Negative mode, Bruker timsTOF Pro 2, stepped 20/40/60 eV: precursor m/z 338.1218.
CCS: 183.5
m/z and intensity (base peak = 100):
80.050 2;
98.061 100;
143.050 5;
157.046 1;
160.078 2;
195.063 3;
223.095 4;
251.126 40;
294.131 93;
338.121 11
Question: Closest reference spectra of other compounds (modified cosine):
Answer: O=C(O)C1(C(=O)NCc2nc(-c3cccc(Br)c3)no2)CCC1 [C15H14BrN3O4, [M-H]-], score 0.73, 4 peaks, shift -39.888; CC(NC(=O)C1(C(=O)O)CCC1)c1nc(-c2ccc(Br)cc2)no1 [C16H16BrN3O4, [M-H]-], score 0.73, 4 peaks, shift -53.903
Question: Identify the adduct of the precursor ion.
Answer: [M-H]-
Question: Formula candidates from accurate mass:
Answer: C9H21ClF3N5O3 (+1.7 ppm), C17H19F2NO4 (+2.5 ppm), C18H20F3NS (+6.5 ppm), C15H19ClFN5O (+8.4 ppm); 54 CHNOPSFCl formulas within 10 ppm
Question: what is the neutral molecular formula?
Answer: C17H19F2NO4
Question: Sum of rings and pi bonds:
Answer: 8
Question: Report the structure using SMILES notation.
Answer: O=C(O)C1(C(=O)NC2CCCc3cc(OC(F)F)ccc32)CCC1
